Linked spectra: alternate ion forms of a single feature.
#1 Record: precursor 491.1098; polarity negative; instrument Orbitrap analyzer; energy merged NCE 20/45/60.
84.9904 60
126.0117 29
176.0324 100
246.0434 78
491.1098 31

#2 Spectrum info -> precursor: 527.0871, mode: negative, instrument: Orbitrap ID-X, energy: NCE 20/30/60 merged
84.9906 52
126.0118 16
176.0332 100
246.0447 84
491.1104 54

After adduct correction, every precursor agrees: 492.1171 from 491.1098 as [M-H]-, 492.1177 from 527.0871 as [M+Cl]-.
{"formula": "C23H20ClF3N4O3", "fragments": "from the [M-H]- precursor, 246.0434 C12H9ClN3O-; 176.0324 C7H5F3NO-; 84.9904 CF3O-", "smiles": "O=C(Nc1ccc(OC(F)(F)F)cc1)C1CCCN(c2ccc(=O)n(-c3cccc(Cl)c3)n2)C1"}
